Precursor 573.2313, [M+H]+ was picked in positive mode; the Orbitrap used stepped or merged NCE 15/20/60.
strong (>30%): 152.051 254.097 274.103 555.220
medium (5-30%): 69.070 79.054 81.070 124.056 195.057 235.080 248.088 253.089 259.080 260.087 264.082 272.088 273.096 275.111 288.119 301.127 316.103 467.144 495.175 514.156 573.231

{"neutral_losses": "H2O (water) to 555.220", "formula": "C32H30F2N4O4", "smiles": "Cc1c(-c2c(F)cc(C(N)=O)c3[nH]c4c(c23)CCC(C(C)(C)O)C4)cccc1-n1c(=O)c2cccc(F)c2n(C)c1=O"}
